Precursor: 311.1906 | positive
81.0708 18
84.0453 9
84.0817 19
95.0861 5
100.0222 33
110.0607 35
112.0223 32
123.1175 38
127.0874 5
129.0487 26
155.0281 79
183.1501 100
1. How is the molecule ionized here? [M+H]+
2. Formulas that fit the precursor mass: C15H26N4OS (+1.9 ppm), C13H31N2O2PS (-3.4 ppm), C8H23FN10S (+6.9 ppm), C17H24F2N2O (-7.6 ppm); 20 CHNOPSFCl formulas within 10 ppm
3. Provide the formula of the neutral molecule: C15H26N4OS
4. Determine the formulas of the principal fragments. 183.1501 C10H19N2O+; 155.0281 C6H7N2OS+; 123.1175 C9H15+
5. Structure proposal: C(CNC(=O)NC1CC(C)(C)NC(C)(C)C1)c1nccs1
6. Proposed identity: 1-(2,2,6,6-tetramethylpiperidin-4-yl)-3-[2-(1,3-thiazol-2-yl)ethyl]urea
7. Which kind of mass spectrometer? Bruker timsTOF Pro 2
8. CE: 40 eV
9. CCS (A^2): 174.1
